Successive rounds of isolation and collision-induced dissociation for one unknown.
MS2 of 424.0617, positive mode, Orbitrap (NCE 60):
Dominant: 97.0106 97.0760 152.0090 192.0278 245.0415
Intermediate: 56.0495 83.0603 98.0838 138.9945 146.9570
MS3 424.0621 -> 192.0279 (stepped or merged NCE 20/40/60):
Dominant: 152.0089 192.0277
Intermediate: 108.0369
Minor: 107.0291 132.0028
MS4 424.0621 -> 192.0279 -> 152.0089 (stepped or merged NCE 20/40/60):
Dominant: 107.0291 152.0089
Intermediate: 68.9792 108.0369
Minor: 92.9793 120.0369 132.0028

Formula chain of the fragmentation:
C18H19FN3O2S3+ -(C8H12N2O2S2)-> C10H7FNS+ -(C2H2N)-> C8H5FS+
{"adduct": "[M+H]+", "formula": "C18H18FN3O2S3", "smiles": "O=S(=O)(c1cccs1)N1CCN(Cc2nc(-c3ccc(F)cc3)cs2)CC1"}
